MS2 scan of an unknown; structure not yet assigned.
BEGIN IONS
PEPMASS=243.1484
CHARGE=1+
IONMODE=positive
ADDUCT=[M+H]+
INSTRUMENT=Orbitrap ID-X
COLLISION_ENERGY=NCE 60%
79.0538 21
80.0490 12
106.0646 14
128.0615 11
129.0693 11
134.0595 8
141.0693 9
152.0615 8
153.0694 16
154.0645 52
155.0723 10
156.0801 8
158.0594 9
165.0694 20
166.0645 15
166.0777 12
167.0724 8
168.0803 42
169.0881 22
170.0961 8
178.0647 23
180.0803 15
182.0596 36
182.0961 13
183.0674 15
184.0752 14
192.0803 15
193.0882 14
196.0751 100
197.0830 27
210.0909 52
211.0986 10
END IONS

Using [M+H]+, the arithmetic 243.1484 - 1.0073 gives 242.1411 Da for M.
Mass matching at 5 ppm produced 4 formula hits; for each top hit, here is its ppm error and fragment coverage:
C8H15FN8 +3.1 ppm, 48%
C15H18N2O -3.3 ppm, 55%
C7H20ClFN6 -4.4 ppm, 12%
C15H18N2O was retained as the molecular formula: -3.3 ppm, RDBE 8, best fragment agreement.
Explained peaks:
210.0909 C14H12NO+, loss of CH7N
197.0830 C13H11NO+, loss of C2H8N
196.0751 C13H10NO+, loss of C2H9N
182.0596 C12H8NO+, loss of C3H11N
169.0881 C12H11N+, loss of C3H8NO
168.0803 C12H10N+, loss of C3H9NO
154.0645 C11H8N+, loss of C4H11NO
Annotated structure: Huperzine A (C15H18N2O), CC=C1C2C=C(C)CC1(N)c1ccc(=O)[nH]c1C2
Likely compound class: Quinolones and derivatives
In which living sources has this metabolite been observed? Huperzia serrata, Phlegmariurus varius and 19 more
